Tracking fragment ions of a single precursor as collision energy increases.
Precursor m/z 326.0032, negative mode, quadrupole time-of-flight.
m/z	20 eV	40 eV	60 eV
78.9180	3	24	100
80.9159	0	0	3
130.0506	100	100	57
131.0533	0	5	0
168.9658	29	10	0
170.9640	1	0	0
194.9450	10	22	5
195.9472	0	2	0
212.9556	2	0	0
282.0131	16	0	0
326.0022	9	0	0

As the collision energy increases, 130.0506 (C5H8NO3-) gives way to 78.9180 (Br-) as the dominant ion.
Q: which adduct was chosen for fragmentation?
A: [M-H]-
Q: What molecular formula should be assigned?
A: C13H14BrNO4
Q: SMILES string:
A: OC(=O)C1COCCN1C(=O)Cc1ccccc1Br
